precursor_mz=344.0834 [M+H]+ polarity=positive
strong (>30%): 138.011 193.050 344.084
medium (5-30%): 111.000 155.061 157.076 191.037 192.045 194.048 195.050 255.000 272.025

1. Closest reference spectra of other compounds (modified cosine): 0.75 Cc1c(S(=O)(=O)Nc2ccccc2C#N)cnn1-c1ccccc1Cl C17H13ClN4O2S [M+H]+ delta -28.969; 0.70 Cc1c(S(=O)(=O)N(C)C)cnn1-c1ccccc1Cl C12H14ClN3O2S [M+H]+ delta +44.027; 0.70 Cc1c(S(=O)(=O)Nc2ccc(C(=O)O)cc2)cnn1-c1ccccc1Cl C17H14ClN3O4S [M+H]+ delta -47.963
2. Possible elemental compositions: C14H18ClN3O3S (+1.1 ppm), C8H18F4N3O3PS (+5.4 ppm), C12H15ClFN7S (-6.1 ppm); 92 CHNOPSFCl formulas within 10 ppm
3. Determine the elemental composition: C14H18ClN3O3S
4. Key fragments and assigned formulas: 272.025 C10H11ClN3O2S+; 255.000 C10H8ClN2O2S+; 157.076 C10H9N2+
5. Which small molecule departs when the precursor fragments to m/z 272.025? C4H8O
6. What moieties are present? alcohol, sulfonamide, benzene ring, pyrazole, aryl chloride
7. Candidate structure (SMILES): CCC(CO)NS(=O)(=O)c1cnn(-c2ccccc2Cl)c1C
8. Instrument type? Bruker timsTOF Pro 2
9. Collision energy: stepped 20/40/60 eV
10. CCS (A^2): 177.0
